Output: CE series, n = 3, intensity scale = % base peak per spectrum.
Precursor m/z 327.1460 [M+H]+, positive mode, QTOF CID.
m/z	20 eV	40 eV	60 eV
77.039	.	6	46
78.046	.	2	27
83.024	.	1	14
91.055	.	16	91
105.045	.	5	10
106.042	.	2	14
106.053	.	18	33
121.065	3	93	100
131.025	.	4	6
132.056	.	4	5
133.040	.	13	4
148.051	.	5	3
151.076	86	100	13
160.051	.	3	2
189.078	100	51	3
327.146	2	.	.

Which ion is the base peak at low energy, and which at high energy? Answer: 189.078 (C9H9N4O+) and 121.065 (C8H9O+), respectively.
Fragments	189.078 C9H9N4O+, 151.076 C9H11O2+, 121.065 C8H9O+, 106.053 C6H6N2+, 91.055 C7H7+, 83.024 C3H3N2O+, 78.046 C6H6+, 77.039 C6H5+
Formula	C17H18N4O3
Smiles	c1(-c2ccnc(NCc3ccc(OC)cc3OC)c2)nc(C)no1
